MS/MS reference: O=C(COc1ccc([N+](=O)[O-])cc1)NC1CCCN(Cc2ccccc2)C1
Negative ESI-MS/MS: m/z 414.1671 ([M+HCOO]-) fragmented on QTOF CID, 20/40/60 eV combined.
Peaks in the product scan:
108.022   11, 138.020   100 (C6H4NO3-), 310.158   7 (C18H20N3O2-), 368.164   8 (C20H22N3O4-)
